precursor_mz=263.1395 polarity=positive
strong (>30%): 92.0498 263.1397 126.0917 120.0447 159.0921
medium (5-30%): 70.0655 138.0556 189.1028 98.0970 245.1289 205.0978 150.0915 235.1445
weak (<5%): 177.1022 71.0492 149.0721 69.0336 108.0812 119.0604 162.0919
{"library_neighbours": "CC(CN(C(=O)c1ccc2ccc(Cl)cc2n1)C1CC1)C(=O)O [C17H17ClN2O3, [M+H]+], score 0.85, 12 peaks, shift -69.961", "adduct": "[M+H]+", "candidate_formulas": "C14H18N2O3 (+1.8 ppm), C9H19ClN6O (+5.1 ppm), C13H23ClO3 (-5.1 ppm), C7H15FN8O2 (+7.7 ppm), C14H18F4 (-8.5 ppm); 13 CHNOPSFCl formulas within 10 ppm", "formula": "C14H18N2O3", "smiles": "Cc1cccc(C(=O)N(CC(C)C(=O)O)C2CC2)n1", "name": "3-[N-cyclopropyl-1-(6-methylpyridin-2-yl)formamido]-2-methylpropanoic acid", "instrument": "Bruker timsTOF Pro 2", "collision_energy": "20 eV", "ccs": "155.9"}
